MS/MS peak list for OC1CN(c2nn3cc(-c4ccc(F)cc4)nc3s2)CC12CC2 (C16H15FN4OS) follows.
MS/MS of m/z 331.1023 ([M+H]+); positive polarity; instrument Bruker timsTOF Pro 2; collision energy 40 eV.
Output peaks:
# Big peaks, over 30%
135.0486; 166.0129; 193.0239; 247.0457; 331.1039
# Small peaks, up to 5%
139.0021
CCS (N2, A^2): 180.0
